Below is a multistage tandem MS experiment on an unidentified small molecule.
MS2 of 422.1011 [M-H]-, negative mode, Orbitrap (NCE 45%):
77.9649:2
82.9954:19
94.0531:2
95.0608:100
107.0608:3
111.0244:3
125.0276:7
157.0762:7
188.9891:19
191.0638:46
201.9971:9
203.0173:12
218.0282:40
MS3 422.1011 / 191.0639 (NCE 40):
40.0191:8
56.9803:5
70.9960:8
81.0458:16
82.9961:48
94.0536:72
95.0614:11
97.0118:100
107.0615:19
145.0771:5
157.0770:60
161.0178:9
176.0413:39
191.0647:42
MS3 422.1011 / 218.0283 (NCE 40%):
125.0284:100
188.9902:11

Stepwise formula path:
C19H21FN3O3S2-, minus C9H10FNO3S gives C10H11N2S-
formula	C19H22FN3O3S2
smiles	CCOc1ccc(S(=O)(=O)NCC(c2ccsc2)n2nc(C)cc2C)cc1F
